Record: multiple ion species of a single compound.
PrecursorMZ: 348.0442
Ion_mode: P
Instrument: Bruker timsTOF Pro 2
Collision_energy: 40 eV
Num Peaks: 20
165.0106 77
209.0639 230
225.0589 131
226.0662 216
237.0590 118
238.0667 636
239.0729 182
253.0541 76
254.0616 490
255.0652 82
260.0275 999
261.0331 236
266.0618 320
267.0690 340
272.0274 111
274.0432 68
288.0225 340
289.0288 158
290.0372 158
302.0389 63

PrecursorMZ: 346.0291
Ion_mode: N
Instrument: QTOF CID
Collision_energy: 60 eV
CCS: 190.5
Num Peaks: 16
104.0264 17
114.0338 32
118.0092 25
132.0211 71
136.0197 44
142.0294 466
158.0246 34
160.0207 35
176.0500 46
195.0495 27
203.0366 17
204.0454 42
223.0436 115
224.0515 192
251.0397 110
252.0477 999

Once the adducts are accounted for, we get 347.0369 from 348.0442 as [M+H]+; 347.0364 from 346.0291 as [M-H]-.
Which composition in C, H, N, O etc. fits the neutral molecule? C17H11ClFNO4. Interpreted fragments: from the [M-H]- precursor, 252.0477 C15H7FNO2-; 251.0397 C15H6FNO2-; 224.0515 C14H7FNO-; 142.0294 C9H4NO-. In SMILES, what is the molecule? O=C(O)COc1cccc(C=C(Cl)c2nc3cc(F)ccc3o2)c1.
